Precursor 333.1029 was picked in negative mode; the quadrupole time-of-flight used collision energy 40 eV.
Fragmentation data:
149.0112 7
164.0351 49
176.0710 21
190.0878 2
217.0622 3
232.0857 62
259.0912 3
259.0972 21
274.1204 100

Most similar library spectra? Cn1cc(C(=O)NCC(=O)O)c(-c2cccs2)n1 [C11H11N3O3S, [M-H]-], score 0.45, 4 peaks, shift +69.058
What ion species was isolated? [M-H]-
Top-ranked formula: C15H18N4O3S
Looking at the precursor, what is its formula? C15H17N4O3S-
Q: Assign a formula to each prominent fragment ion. 176.0710 C10H10NO2-
Structure, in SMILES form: n1ncsc1NC(=O)N1CCCC1c1ccc(OC)c(OC)c1
Best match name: 2-(3,4-dimethoxyphenyl)-N-(1,3,4-thiadiazol-2-yl)pyrrolidine-1-carboxamide
